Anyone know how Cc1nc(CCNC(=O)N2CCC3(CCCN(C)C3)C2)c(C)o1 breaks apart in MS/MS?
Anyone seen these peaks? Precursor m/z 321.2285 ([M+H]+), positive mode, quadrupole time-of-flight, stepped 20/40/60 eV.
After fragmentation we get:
82.0663	30	C5H8N+
83.0501	38
84.0453	34	C4H6NO+
110.0971	35	C7H12N+
124.0764	226	C7H10NO+
124.1128	50	C8H14N+
126.1283	49	C8H16N+
138.1286	32	C9H16N+
155.1550	804	C9H19N2+
167.0824	999	C8H11N2O2+
181.1345	187	C10H17N2O+
321.2293	428	C17H29N4O2+
